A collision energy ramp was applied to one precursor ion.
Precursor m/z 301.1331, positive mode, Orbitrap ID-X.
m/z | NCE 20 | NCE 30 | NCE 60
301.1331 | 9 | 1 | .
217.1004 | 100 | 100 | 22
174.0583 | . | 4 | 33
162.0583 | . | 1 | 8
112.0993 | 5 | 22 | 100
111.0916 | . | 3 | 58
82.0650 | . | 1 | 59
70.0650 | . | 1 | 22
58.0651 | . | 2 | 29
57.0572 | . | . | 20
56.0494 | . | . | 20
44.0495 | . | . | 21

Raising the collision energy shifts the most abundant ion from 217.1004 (C9H17N2O2S+) to 112.0993 (C6H12N2+).
ADDUCT	[M+H]+
FRAGMENTS	217.1004 C9H17N2O2S+; 174.0583 C7H12NO2S+; 112.0993 C6H12N2+; 111.0916 C6H11N2+; 82.0650 C5H8N+; 70.0650 C4H8N+; 58.0651 C3H8N+; 57.0572 C3H7N+
FORMULA	C12H20N4O3S
SMILES	Cc1nc(CN2CCCN(S(=O)(=O)C3CC3)CC2)no1
NAME	1-(cyclopropanesulfonyl)-4-[(5-methyl-1,2,4-oxadiazol-3-yl)methyl]-1,4-diazepane
